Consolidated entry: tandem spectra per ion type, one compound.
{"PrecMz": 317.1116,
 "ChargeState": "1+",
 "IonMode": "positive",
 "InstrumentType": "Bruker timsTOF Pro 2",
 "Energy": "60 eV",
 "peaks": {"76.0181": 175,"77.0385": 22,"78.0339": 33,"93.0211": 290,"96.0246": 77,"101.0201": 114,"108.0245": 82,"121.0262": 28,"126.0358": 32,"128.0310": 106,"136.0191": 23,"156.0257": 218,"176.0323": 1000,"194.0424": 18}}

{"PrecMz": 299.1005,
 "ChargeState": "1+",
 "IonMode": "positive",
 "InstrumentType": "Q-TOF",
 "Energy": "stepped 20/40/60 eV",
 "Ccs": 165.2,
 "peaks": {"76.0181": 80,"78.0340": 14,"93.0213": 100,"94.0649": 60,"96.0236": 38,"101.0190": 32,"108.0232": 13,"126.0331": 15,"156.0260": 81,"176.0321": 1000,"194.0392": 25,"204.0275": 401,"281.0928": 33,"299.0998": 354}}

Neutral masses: 316.1043 from 317.1116 as [M+H]+, 316.1038 from 299.1005 as [M+H-H2O]+.
Question: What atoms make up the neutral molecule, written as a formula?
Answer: C14H15F3N2O3
Question: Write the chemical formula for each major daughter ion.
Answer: from the [M+H-H2O]+ precursor, 204.0275 C8H5F3NO2+, 176.0321 C7H5F3NO+, 156.0260 C7H4F2NO+, 93.0213 C5H3NO+, 76.0181 C5H2N+
Question: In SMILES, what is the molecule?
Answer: O=C(c1ccc(OCC(F)(F)F)cn1)N1CC(O)C2(CC2)C1
Question: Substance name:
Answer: 5-[5-(2,2,2-trifluoroethoxy)pyridine-2-carbonyl]-5-azaspiro[2.4]heptan-7-ol
